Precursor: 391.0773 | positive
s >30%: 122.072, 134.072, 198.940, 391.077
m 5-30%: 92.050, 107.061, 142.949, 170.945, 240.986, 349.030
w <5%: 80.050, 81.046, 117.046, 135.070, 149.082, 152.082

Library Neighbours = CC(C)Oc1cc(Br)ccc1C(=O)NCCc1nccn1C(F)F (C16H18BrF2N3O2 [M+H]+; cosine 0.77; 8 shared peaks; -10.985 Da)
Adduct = [M+H]+
Formula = C17H19BrN4O2
Fragments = 349.030 C14H14BrN4O2+; 198.940 C7H4BrO2+; 170.945 C6H4BrO+; 134.072 C7H8N3+; 122.072 C6H8N3+
Smiles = CC(C)Oc1cc(Br)cc(C(=O)N2CCc3nc(N)ncc3C2)c1
Instrument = Bruker timsTOF Pro 2
Collision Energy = 20/40/60 eV combined
Ccs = 199.0
